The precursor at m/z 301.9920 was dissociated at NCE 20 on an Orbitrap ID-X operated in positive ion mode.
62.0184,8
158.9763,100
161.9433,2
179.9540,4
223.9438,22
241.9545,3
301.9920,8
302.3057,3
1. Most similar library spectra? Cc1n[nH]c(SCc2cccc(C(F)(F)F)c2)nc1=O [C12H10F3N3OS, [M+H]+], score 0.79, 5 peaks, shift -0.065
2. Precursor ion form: [M+H]+
3. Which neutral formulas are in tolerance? C11H9Cl2N3OS (+1.3 ppm), C13H2F2N3O2P (-1.8 ppm), C9H11Cl2FNO3P (+3.2 ppm), C9H5ClFN5O2S (+3.6 ppm); 26 CHNOPSFCl formulas within 5 ppm
4. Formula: C11H9Cl2N3OS
5. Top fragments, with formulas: 158.9763 C7H5Cl2+
6. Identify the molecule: 3-((2,4-dichlorobenzyl)thio)-6-methyl-1,2,4-triazin-5(4H)-one
7. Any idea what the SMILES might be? Cc1n[nH]c(SCc2ccc(Cl)cc2Cl)nc1=O
